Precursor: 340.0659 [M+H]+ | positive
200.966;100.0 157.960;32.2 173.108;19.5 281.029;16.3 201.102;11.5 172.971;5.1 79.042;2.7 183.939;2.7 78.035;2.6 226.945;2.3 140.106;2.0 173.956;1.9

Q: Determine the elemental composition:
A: C14H18BrN3O2
Q: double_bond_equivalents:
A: 7
Q: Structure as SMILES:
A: NC(=O)CC1(NC(=O)c2ccncc2Br)CCCCC1
Q: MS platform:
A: Bruker timsTOF Pro 2
Q: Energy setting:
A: 40 eV
Q: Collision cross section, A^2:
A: 171.6
